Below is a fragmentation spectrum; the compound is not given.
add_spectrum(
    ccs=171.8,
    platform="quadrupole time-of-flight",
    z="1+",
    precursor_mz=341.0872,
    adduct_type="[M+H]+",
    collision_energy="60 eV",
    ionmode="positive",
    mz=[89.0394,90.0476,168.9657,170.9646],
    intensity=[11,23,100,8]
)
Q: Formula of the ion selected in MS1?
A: C15H22BrN2O2+
Q: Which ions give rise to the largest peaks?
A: 168.9657 C7H6Br+, 90.0476 C7H6+, 89.0394 C7H5+
Q: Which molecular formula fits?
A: C15H21BrN2O2
Q: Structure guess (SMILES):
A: c1ccc(CN(CC(=O)NC)C2CCOCC2)cc1Br
